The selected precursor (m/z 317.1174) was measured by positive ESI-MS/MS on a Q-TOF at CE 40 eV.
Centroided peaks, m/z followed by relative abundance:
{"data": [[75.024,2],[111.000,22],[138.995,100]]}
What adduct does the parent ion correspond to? [M+H]+. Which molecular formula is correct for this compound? C16H17ClN4O. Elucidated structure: O=C(c1ccc(Cl)cc1)N1CCCN(c2cnccn2)CC1.
